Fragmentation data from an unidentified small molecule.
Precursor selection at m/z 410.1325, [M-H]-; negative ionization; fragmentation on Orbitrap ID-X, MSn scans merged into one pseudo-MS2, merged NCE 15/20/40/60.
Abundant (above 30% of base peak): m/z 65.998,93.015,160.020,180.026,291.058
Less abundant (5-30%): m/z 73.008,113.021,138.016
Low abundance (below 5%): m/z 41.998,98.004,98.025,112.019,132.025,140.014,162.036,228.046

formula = C22H19F2N3O3
smiles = Cc1ccc(N2CC(C(=O)NCc3cc(-c4ccc(F)cc4F)on3)CC2=O)cc1
